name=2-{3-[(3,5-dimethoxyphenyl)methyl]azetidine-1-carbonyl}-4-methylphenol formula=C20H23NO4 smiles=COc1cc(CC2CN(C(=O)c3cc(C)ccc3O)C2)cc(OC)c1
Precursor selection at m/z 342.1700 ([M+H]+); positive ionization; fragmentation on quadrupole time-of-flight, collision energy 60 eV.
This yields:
S >30%: 77.0394 [C6H5+] 135.0446 [C8H7O2+] 107.0497 [C7H7O+] 161.0603 [C10H9O2+] 145.0652 [C10H9O+] 79.0551 [C6H7+] 133.0654 [C9H9O+] | M 5-30%: 121.0652 [C8H9O+] 91.0548 [C7H7+] 176.0838 [C11H12O2+] 160.0885 [C11H12O+] 117.0705 [C9H9+] 115.0549 [C9H7+] 105.0704 [C8H9+] 159.0808 [C11H11O+] 144.0575 [C10H8O+] 175.0758 [C11H11O2+] 128.0625 [C10H8+] 116.0625 [C9H8+] 131.0501 [C9H7O+]
CCS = 175.1
